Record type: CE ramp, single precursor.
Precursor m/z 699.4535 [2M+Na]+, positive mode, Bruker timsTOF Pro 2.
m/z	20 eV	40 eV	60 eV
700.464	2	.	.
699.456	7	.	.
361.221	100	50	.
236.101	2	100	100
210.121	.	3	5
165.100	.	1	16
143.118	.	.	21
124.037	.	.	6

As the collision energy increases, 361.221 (C17H30N4NaO3+) gives way to 236.101 (C9H15N3NaO3+) as the dominant ion.
1. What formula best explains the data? C17H30N4O3
2. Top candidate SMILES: CC(C)NC(=O)CN(C)CC(=O)NC(=O)NCCC1=CCCCC1
